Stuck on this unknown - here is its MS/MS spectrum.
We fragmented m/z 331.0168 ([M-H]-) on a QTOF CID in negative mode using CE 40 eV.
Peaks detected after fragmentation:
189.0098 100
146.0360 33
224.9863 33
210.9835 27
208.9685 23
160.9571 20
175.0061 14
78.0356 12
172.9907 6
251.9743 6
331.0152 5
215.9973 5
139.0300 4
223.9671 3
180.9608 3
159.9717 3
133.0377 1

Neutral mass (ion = [M-H]-): 331.0168 + 1.0073 = 332.0241 Da.
Accurate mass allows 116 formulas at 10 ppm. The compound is C15H10Cl2N4O (+2.7 ppm, 12 rings plus double bonds).
Observed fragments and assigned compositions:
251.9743 C10H4Cl2N3O-, loss of C5H5N
215.9973 C10H3ClN3O-, loss of C5H6ClN
210.9835 C9H5Cl2N2-, loss of C6H4N2O
208.9685 C9H3Cl2N2-, loss of C6H6N2O
175.0061 C9H4ClN2-, loss of C6H5ClN2O
172.9907 C9H2ClN2-, loss of C6H7ClN2O
78.0356 C5H4N-, loss of C10H5Cl2N3O
What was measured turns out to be O=C(Nc1ccn(-c2ccc(Cl)cc2Cl)n1)c1cccnc1, i.e. C15H10Cl2N4O.
